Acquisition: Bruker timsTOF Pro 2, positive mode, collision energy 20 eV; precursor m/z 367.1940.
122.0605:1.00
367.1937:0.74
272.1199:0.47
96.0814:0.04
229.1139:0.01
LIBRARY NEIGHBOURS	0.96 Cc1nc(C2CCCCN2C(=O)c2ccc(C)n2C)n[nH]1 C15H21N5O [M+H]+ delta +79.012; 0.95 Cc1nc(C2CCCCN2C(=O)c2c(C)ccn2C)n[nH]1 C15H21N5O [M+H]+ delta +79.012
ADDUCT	[M+H]+
CANDIDATE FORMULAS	C11H24F2N10S (-1.9 ppm), C13H25ClF2N8 (+2.3 ppm), C21H23FN4O (+3.1 ppm); 54 CHNOPSFCl formulas within 10 ppm
FORMULA	C21H23FN4O
FRAGMENTS	272.1199 C15H15FN3O+, 122.0605 C7H8NO+, 96.0814 C6H10N+
SMILES	c1cc(F)cc(-c2c[nH]c(C3CCCCN3C(=O)c3c(C)ccn3C)n2)c1
